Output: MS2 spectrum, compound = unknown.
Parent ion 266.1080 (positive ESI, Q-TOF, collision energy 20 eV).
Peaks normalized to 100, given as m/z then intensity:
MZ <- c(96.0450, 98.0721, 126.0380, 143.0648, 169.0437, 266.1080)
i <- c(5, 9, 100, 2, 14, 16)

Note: [M+H]+ assumed; M = 266.1080 - 1.0073 = 265.1007 Da.
Mass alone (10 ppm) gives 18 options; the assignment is C11H15N5OS, error +3.7 ppm, RDBE 7.
Candidate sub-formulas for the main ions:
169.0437 C7H9N2OS+, loss of C4H7N3
126.0380 C6H8NS+, loss of C5H8N4O
98.0721 C4H8N3+, loss of C7H8N2OS
Suggested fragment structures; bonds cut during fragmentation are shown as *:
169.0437 *C(=O)NCc1nc(C)c(C)s1
126.0380 *Cc1nc(C)c(C)s1
98.0721 *c1cnnn1CC
Top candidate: N-[(4,5-dimethyl-1,3-thiazol-2-yl)methyl]-1-ethyl-1H-1,2,3-triazole-5-carboxamide, C11H15N5OS, SMILES CCn1nncc1C(=O)NCc1nc(C)c(C)s1
